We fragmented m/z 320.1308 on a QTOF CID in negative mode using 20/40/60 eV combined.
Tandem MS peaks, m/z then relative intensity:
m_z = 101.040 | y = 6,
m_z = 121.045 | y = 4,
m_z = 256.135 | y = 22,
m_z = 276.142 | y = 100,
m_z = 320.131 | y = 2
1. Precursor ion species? [M-H]-
2. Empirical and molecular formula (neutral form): C17H20FNO4
3. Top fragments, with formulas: 276.142 C16H19FNO2-; 256.135 C16H18NO2-; 121.045 C8H6F-; 101.040 C8H5-
4. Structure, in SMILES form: CC1(C(=O)N2CCc3cc(F)c(C(=O)O)cc3C2)CCCOC1
